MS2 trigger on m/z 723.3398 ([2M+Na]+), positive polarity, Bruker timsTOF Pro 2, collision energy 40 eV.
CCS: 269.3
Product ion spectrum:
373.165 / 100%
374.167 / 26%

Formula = C20H22N4O2
